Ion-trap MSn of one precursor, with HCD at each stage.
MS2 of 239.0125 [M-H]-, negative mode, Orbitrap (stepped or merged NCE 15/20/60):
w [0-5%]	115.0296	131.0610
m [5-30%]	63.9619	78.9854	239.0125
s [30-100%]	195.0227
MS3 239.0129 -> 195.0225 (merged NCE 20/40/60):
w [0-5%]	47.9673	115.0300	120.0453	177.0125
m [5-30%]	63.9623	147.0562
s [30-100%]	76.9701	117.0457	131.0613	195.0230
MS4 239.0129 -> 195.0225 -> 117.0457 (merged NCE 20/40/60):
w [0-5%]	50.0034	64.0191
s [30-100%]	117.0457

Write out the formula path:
C9H7N2O4S- -(CO2)-> C8H7N2O2S- -(CH2O2S)-> C7H5N2-
{"formula": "C9H8N2O4S", "smiles": "O=S(C)(=O)c1nc(C(=O)O)c2ccccn12", "name": "3-methanesulfonylimidazo[1,5-a]pyridine-1-carboxylic acid"}
